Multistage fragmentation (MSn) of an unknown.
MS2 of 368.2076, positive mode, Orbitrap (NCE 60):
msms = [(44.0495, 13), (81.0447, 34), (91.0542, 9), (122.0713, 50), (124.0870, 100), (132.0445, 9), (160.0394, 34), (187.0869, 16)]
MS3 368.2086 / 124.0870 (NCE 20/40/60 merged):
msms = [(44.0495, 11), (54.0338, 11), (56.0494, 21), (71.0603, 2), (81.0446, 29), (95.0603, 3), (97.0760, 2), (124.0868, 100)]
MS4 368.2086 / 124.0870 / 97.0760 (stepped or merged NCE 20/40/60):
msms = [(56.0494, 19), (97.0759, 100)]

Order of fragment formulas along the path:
C20H26N5O2+, minus C14H16N2O2 gives C6H10N3+, minus CHN gives C5H9N2+
Q: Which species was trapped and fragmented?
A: [M+H]+
Q: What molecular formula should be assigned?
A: C20H25N5O2
Q: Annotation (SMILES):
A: O=C(NCc1ccc(C(=O)N2CCCCC2)cc1)N1CCn2cncc2C1
